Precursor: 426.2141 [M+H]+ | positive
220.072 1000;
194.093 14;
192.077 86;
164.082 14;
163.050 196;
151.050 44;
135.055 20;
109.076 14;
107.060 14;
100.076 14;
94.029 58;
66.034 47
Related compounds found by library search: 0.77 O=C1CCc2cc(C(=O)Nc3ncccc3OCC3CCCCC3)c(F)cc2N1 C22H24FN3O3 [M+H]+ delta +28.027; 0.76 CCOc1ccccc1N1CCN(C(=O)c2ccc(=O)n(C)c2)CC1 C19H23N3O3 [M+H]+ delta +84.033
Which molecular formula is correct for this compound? C22H27N5O4
Substructures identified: amide, tertiary amine, benzene ring, morpholine, pyrimidine
Structure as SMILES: Cn1c(=O)c2cc(C(=O)Nc3ccc(CCN4CCOCC4)cc3)n(C)c2n(C)c1=O
Instrument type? Orbitrap ID-X
CE: NCE 60
